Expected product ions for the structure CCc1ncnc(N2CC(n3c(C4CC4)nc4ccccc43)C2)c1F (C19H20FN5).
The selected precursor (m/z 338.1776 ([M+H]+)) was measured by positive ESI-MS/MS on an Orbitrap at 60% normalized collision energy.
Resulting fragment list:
185.1075:5 C12H13N2+
180.0932:16 C9H11FN3+
170.0724:9
165.0696:13
125.0505:100 C6H6FN2+
98.0396:6
78.0333:4
71.0286:9
